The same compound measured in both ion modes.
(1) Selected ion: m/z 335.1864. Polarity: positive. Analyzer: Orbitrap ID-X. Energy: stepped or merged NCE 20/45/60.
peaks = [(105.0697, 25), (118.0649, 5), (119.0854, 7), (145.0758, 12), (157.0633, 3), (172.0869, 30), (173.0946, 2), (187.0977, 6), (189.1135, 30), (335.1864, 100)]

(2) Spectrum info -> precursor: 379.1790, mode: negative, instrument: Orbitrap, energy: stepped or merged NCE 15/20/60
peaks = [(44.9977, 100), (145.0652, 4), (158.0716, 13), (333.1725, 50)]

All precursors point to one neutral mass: 334.1791 from 335.1864 as [M+H]+, 334.1808 from 379.1790 as [M+HCOO]-.
{"formula": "C20H22N4O", "fragments": "from the [M+HCOO]- precursor, 333.1725 C20H21N4O-, 145.0652 C10H9O-", "smiles": "Cc1ccccc1CCC(=O)NCc1cncc(-c2ccnn2C)c1"}
